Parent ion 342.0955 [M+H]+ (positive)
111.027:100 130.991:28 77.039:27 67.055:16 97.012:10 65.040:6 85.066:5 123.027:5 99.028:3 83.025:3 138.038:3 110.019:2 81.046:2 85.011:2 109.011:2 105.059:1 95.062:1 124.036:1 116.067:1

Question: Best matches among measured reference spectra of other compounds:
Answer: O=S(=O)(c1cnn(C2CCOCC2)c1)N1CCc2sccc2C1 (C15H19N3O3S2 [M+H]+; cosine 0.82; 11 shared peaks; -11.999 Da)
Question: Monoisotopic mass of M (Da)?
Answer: 341.0868
Question: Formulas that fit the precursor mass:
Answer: C14H16F5NOS (+2.8 ppm), C14H19N3O3S2 (+4.2 ppm), C9H17FN5O6P (-5.3 ppm), C11H15N7O4S (-7.0 ppm); 81 CHNOPSFCl formulas within 10 ppm
Question: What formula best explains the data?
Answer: C14H19N3O3S2
Question: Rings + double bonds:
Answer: 7
Question: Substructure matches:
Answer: sulfonamide; thiophene; pyrazole
Question: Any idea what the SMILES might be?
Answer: O=S(=O)(NCCc1ccsc1)c1cnn(C2CCOCC2)c1
Question: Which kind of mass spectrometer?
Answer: Bruker timsTOF Pro 2
Question: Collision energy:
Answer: 60 eV
